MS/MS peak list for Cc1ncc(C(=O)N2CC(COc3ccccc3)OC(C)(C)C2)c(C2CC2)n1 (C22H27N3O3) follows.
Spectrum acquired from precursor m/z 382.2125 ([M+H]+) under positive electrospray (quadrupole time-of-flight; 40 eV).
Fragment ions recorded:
| ProductMz | norm. int. |
| ----- | ----- |
| 92.0500 | 6 |
| 94.0655 | 6 |
| 105.0703 | 3 |
| 106.0655 | 4 |
| 120.0449 | 6 |
| 121.0766 | 6 |
| 122.0609 | 20 |
| 128.1076 | 3 |
| 133.0745 | 27 |
| 134.0813 | 22 |
| 135.0908 | 6 |
| 145.0765 | 6 |
| 148.0999 | 3 |
| 161.0715 | 100 |
| 163.0871 | 54 |
| 190.1020 | 4 |
| 220.1338 | 4 |
| 222.1494 | 3 |
| 288.1712 | 3 |
| 382.2130 | 36 |
